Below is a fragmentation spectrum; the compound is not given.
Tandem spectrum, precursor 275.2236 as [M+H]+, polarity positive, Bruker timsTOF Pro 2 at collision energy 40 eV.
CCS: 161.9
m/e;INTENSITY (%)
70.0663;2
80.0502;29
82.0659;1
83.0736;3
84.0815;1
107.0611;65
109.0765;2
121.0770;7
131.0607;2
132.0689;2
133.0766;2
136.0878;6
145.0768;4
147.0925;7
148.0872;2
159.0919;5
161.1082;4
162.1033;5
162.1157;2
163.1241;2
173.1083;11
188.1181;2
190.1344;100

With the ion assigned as [M+H]+, the free molecule has mass 275.2236 - 1.0073 = 274.2163.
Candidates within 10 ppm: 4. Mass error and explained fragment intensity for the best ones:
C13H27FN4O -2.1 ppm, 2%
C16H26N4 +2.1 ppm, 99%
C15H31ClN2 -4.6 ppm, 1%
C15H30O4 +7.0 ppm, 0%
best_formula=C16H26N4 ppm_error=+2.1 rdbe=6
Given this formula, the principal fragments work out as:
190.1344 C11H16N3+, loss of piperidine (C5H11N)
173.1083 C11H13N2+, loss of C5H14N2
147.0925 C9H11N2+, loss of C7H16N2
136.0878 C7H10N3+, loss of C9H17N
121.0770 C7H9N2+, loss of C9H18N2
107.0611 C6H7N2+, loss of C10H20N2
80.0502 C5H6N+, loss of C11H21N3
The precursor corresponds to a C16H26N4 species with structure C1CCN(Cc2ccnc(N)c2)CC1N1CCCCC1.
